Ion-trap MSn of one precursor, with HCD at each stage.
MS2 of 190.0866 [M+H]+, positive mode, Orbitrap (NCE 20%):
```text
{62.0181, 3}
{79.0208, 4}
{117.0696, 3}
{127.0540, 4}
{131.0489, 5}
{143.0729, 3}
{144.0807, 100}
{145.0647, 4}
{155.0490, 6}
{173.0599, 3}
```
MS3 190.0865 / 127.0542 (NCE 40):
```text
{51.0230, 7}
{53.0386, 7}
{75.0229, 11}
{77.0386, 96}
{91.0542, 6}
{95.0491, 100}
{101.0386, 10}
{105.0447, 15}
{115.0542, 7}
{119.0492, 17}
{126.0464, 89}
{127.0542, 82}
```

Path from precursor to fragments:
C11H12NO2+, minus CH5NO2 gives C10H7+
formula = C11H11NO2
smiles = C(#C)c1ccc(CC(N)C(=O)O)cc1
